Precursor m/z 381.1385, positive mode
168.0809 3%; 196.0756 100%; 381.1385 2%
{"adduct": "[M+H]+", "neutral_mass": "380.1307", "formula": "C20H20N4O2S", "precursor_ion": "C20H21N4O2S+", "fragments": "196.0756 C13H10NO+", "rdbe": "13", "name": "4-(piperidin-1-yl)-1,2,5-thiadiazol-3-yl diphenylcarbamate", "smiles": "C1CCCCN1c1nsnc1OC(=O)N(c1ccccc1)c1ccccc1", "instrument": "Orbitrap ID-X", "collision_energy": "20% (normalized)"}
